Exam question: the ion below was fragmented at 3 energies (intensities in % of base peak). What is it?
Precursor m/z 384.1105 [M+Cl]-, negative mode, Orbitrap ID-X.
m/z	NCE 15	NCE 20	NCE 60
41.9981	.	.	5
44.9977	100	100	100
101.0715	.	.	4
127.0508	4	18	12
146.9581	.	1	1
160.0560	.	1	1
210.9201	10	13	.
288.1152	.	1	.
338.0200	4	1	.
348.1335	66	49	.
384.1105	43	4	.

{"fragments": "348.1335 C15H18F4N3O2-; 127.0508 C5H7N2O2-", "formula": "C15H19F4N3O2", "smiles": "CCNC(=O)CNC(=O)C(NCC(F)(F)F)c1ccc(F)cc1C"}
